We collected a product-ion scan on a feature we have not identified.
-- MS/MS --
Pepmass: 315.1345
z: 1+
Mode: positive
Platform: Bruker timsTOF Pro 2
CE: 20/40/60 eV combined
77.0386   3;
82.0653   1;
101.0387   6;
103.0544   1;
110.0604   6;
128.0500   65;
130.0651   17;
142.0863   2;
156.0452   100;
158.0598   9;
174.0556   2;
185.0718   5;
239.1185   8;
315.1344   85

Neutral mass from [M+H]+: 315.1345 - 1.0073 = 314.1272 Da.
At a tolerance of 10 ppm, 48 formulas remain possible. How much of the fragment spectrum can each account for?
C8H20FN6O4P +1.5 ppm, 96%
C17H18N2O4 +1.8 ppm, 100%
C8H23N6O3PS -5.6 ppm, 88%
C15H15FN6O -6.1 ppm, 98%
C7H17ClF2N10 -7.0 ppm, 91%
Best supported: C17H18N2O4, mass error +1.8 ppm, RDBE 10.
Major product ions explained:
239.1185 C15H15N2O+, loss of C2H4O3
185.0718 C11H9N2O+, loss of C6H10O3
158.0598 C10H8NO+, loss of C7H11NO3
156.0452 C10H6NO+, loss of C7H13NO3
130.0651 C9H8N+, loss of C8H11NO4
128.0500 C9H6N+, loss of C8H13NO4
110.0604 C6H8NO+, loss of C11H11NO3
Proposed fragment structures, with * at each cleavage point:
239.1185 *CC1(*)CCN(C(=O)c2ccc3cccnc3c2)C1
158.0598 *C(=O)c1ccc2cccnc2c1
156.0452 *C(=O)c1ccc2cccnc2c1
130.0651 *c1ccc2cccnc2c1
The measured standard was 3-(methoxymethyl)-1-(quinoline-7-carbonyl)pyrrolidine-3-carboxylic acid (C17H18N2O4), SMILES COCC1(C(=O)O)CCN(C(=O)c2ccc3cccnc3c2)C1.
Stereochemistry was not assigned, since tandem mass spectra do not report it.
